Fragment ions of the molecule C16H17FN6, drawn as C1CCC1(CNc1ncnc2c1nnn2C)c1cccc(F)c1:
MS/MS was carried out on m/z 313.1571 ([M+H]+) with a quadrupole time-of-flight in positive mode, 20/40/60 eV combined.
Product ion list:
|| peak_mz || I ||
|| 83.030 || 92 ||
|| 96.056 || 22 ||
|| 108.044 || 302 ||
|| 109.045 || 1000 ||
|| 123.066 || 92 ||
|| 135.060 || 36 ||
|| 151.073 || 533 ||
|| 163.093 || 72 ||
|| 313.158 || 844 ||
Ion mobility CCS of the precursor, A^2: 168.1
